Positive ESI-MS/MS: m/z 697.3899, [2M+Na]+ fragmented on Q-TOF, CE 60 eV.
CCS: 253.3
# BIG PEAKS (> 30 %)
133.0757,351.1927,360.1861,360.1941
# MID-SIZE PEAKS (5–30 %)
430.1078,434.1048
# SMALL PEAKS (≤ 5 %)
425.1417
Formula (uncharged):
C17H27N3O4
Which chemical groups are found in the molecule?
amide; alcohol; methoxy; pyrazole
Structural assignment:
COCC1(C(=O)NC2CC(Cn3cccn3)CC2O)CCOCC1
